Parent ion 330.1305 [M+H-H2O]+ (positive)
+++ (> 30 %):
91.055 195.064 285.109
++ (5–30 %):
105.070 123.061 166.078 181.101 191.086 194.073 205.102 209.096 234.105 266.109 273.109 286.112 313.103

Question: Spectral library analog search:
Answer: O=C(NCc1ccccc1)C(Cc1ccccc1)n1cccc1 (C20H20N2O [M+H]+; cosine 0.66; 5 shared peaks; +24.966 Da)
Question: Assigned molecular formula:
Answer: C19H19F2NO3
Question: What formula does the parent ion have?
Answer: C19H18F2NO2+
Question: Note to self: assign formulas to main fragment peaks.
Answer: 313.103 C19H15F2O2+, 285.109 C18H15F2O+, 123.061 C8H8F+, 105.070 C8H9+, 91.055 C7H7+
Question: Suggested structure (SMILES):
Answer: O=C(NCc1cccc(CO)c1)C1Cc2ccccc2OC1C(F)F
Question: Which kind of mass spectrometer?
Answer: Bruker timsTOF Pro 2
Question: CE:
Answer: 40 eV
Question: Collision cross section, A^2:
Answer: 164.4
